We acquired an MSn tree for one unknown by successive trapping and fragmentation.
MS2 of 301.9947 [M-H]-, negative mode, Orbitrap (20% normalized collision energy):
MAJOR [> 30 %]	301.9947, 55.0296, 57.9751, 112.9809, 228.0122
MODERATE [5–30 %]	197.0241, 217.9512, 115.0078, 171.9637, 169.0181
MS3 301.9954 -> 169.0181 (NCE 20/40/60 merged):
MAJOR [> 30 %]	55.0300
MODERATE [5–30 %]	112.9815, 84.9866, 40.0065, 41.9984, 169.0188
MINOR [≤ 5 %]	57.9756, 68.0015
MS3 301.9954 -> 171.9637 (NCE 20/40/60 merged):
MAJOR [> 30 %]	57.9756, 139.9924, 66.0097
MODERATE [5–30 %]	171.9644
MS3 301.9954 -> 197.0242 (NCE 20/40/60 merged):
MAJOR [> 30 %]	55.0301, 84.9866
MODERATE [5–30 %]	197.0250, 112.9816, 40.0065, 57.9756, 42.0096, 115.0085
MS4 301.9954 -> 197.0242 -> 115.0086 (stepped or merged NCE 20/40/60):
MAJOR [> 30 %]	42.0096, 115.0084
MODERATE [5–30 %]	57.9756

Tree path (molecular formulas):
C7H8N7OS3- -(C3H6N4S)-> C4H2N3OS2-
- Molecular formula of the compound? C7H9N7OS3
- Putative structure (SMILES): CSc1nnc(NC(=O)CSc2nnnn2C)s1
